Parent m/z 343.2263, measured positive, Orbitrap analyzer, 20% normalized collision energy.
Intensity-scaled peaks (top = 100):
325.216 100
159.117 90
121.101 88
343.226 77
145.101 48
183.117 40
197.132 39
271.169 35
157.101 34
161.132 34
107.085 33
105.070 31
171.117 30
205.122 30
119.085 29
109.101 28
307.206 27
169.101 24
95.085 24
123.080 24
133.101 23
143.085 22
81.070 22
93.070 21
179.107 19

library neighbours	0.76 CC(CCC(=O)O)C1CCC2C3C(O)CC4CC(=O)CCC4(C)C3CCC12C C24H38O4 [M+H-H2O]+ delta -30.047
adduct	[M+H-H2O]+
formula	C22H32O4
class	Fatty Acyls / Eicosanoids
name	Iloprost
smiles	C(O)(C=CC1C(O)CC2CC(=CCCCC(=O)O)CC21)C(C)CC#CC
